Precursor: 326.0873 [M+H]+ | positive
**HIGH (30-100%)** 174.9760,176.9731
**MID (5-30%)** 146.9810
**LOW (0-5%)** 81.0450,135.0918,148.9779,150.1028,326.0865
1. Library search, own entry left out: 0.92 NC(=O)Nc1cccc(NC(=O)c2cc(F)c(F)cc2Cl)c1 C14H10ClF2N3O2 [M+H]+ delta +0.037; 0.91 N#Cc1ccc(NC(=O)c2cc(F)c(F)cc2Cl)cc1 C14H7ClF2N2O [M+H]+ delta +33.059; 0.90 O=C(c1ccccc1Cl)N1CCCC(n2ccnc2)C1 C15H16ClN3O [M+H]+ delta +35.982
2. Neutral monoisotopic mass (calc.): 325.0793
3. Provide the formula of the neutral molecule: C15H14ClF2N3O
4. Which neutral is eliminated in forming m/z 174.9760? C8H13N3
5. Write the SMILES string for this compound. O=C(c1cc(F)c(F)cc1Cl)N1CCCC(c2ccn[nH]2)C1
6. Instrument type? Bruker timsTOF Pro 2
7. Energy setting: 40 eV
8. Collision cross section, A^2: 166.3
